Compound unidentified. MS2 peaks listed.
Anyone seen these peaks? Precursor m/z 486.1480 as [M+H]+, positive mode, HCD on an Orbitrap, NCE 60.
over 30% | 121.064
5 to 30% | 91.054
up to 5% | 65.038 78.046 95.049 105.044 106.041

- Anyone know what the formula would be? C27H23N3O4S
- Best-matching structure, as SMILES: o1c2ccccc2c2nc(SCC(=O)NCc3ccccc3)n(Cc3cccc(OC)c3)c(=O)c12
